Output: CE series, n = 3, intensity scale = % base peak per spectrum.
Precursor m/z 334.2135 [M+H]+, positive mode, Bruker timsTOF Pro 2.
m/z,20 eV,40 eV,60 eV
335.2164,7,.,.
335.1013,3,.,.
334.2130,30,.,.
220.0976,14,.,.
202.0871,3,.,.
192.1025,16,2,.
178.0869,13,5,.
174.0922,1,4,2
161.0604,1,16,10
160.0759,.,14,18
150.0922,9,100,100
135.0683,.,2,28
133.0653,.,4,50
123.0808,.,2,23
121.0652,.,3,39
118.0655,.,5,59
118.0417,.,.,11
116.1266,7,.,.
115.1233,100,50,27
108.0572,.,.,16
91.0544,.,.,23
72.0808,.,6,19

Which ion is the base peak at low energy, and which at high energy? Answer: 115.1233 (C6H15N2+) and 150.0922 (C9H12NO+), respectively.
Write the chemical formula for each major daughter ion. 220.0976 C12H14NO3+, 192.1025 C11H14NO2+, 178.0869 C10H12NO2+, 161.0604 C10H9O2+, 160.0759 C10H10NO+, 150.0922 C9H12NO+, 135.0683 C8H9NO+, 133.0653 C9H9O+. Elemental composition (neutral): C18H27N3O3. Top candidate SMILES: COc1cccc(CC(NC(C)=O)C(=O)N2CCN(C)CC2C)c1.
